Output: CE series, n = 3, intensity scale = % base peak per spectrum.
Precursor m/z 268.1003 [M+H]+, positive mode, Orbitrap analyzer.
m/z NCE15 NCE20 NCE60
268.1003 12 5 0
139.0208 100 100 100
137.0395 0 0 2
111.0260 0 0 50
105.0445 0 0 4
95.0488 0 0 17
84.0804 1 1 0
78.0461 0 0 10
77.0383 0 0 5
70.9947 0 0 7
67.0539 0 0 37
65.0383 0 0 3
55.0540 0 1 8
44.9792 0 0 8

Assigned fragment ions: 139.0208 C7H7OS+; 111.0260 C6H7S+; 95.0488 C6H7O+; 67.0539 C5H7+. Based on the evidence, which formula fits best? C13H17NO3S. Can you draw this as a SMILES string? Cc1cc(C(=O)N(CC(=O)O)CC2CC2)c(C)s1.
